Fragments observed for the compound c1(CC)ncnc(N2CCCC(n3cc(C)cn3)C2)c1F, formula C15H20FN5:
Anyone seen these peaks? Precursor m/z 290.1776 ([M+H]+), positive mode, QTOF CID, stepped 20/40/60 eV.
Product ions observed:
Dominant, 30-100% | 180.094,208.125,290.178
Intermediate, 5-30% | 154.078,160.088,165.071
Minor, 0-5% | 112.044,125.051,126.062,139.057,142.078,152.063,188.119
Ion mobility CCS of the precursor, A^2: 163.1
